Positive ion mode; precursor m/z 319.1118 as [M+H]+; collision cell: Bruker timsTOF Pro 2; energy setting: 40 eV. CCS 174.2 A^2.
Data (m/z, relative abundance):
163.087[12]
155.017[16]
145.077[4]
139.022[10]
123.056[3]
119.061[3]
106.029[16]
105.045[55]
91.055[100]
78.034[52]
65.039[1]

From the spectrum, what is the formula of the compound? C16H18N2O3S. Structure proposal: Cc1ccc(S(=O)(=O)CC(C)NC(=O)c2ccccn2)cc1.
